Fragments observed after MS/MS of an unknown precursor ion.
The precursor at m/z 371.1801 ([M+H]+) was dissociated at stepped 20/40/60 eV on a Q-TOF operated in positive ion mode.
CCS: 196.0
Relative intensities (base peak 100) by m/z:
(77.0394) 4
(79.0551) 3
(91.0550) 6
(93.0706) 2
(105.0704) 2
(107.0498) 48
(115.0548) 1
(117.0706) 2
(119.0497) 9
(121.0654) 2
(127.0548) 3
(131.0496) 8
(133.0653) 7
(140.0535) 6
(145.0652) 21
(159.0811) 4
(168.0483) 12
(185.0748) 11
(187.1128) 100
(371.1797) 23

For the [M+H]+ case the neutral comes to 371.1801 - 1.0073 = 370.1728 Da.
Tolerance 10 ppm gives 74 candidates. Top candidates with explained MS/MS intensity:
C18H27FN2O3S +0.5 ppm, 94%
C21H26N2O2S +3.6 ppm, 94%
C13H22N8O5 +4.1 ppm, 92%
Tie-break: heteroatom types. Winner C21H26N2O2S (+3.6 ppm, RDBE 10); runner-up C18H27FN2O3S needs more element kinds.
Fragment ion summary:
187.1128 C13H15O+, loss of C8H12N2OS
185.0748 C8H13N2OS+, loss of C13H14O
168.0483 C8H10NOS+, loss of C13H17NO
145.0652 C10H9O+, loss of C11H18N2OS
140.0535 C7H10NS+, loss of C14H17NO2
133.0653 C9H9O+, loss of C12H18N2OS
131.0496 C9H7O+, loss of C12H20N2OS
119.0497 C8H7O+, loss of C13H20N2OS
107.0498 C7H7O+, loss of C14H20N2OS
Fragment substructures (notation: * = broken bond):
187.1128 *C1CC2(CCCC2)Oc2ccccc21
185.0748 *NC(=O)CCCc1csc(C)n1
168.0483 *C(=O)CCCc1csc(C)n1
140.0535 *CCCc1csc(C)n1
Structure: Cc1nc(CCCC(=O)NC2CC3(CCCC3)Oc3ccccc32)cs1 (C21H26N2O2S).
